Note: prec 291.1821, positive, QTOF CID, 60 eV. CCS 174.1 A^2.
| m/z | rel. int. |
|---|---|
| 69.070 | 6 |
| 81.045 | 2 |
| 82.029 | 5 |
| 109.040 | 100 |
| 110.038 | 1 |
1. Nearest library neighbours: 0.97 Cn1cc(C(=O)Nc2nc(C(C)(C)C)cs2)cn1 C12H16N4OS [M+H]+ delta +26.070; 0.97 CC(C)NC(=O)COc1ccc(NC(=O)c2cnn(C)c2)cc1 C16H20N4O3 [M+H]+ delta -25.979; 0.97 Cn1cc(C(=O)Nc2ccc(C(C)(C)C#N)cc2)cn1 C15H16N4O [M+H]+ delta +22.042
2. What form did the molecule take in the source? [M+H]+
3. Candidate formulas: C15H22N4O2 (+1.9 ppm), C15H30OS2 (+3.5 ppm), C13H27N2O3P (-3.8 ppm), C10H23ClN8 (+4.8 ppm), C12H26N4O2S (-9.7 ppm); 11 CHNOPSFCl formulas within 10 ppm
4. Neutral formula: C15H22N4O2
5. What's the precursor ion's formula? C15H23N4O2+
6. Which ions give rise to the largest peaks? 109.040 C5H5N2O+; 82.029 C4H4NO+; 69.070 C5H9+
7. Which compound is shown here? 1-cyclopentanecarbonyl-4-(1-methyl-1H-pyrazole-4-carbonyl)piperazine
8. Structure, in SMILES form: Cn1cc(C(=O)N2CCN(C(=O)C3CCCC3)CC2)cn1
